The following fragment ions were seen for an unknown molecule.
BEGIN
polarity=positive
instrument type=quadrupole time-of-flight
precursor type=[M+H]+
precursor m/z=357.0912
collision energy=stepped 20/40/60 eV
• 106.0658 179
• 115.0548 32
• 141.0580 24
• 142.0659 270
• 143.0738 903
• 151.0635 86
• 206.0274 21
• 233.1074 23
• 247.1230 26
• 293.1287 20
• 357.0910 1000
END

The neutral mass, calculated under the [M+H]+ assumption, is 357.0912 - 1.0073 = 356.0839 Da.
The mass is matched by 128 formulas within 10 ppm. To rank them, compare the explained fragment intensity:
C11H16N8O2S2 +0.4 ppm, 100%
C15H17FN2O5S -0.8 ppm, 100%
C10H18ClFN6O3S +1.6 ppm, 100%
C18H16N2O4S +2.4 ppm, 100%
No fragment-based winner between C18H16N2O4S and C11H16N8O2S2; C18H16N2O4S is assigned (+2.4 ppm, RDBE 12).
Reading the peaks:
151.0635 C8H9NO2+, loss of C10H8NO2S
143.0738 C10H9N+, loss of C8H8NO4S
142.0659 C10H8N+, loss of C8H9NO4S
106.0658 C7H8N+, loss of C11H9NO4S
Annotated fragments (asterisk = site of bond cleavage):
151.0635 *Nc1ccc(CC(=O)O)cc1
143.0738 *c1c(C)ccc2ncccc12
142.0659 *c1c(C)ccc2ncccc12
106.0658 *Cc1ccc(N*)cc1
Annotation: Cc1ccc2ncccc2c1S(=O)(=O)Nc1ccc(CC(=O)O)cc1, C18H16N2O4S
